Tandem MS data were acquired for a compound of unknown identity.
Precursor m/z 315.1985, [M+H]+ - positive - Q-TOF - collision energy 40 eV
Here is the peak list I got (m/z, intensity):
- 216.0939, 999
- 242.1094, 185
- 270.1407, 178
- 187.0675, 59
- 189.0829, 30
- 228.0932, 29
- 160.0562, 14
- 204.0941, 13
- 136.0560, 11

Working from [M+H]+: M = 315.1985 - 1.0073 = 314.1912 Da.
Of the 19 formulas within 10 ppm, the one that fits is C18H23FN4 (+1.7 ppm, RDBE 9).
Identify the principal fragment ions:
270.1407 C16H17FN3+, loss of dimethylamine or ethylamine (C2H7N)
242.1094 C14H13FN3+, loss of C4H11N
216.0939 C12H11FN3+, loss of C6H13N
187.0675 C11H8FN2+, loss of C7H16N2
For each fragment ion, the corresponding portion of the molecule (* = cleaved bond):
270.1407 *C1CCN(c2nnc(-c3cccc(F)c3)cc2C)CC1
187.0675 *c1nnc(-c2cccc(F)c2)cc1C
The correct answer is N-ethyl-1-[6-(3-fluorophenyl)-4-methylpyridazin-3-yl]piperidin-4-amine, C18H23FN4, SMILES C1CN(c2nnc(-c3cccc(F)c3)cc2C)CCC1NCC.
